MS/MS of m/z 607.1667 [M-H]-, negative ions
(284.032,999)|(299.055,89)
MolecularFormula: C28H32O15
Exercise: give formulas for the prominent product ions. 299.055 C16H11O6-, 284.032 C15H8O6-
So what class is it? Flavonoid glycosides
NP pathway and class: Shikimates and Phenylpropanoids > Flavonoids
Connectivity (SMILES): C1(O)C(C)OC(OCC2OC(Oc3cc(O)c4c(=O)cc(-c5ccc(OC)c(O)c5)oc4c3)C(O)C(O)C2O)C(O)C1O
What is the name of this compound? diosmin
Instrument: Orbitrap ID-X
Which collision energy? NCE 60%
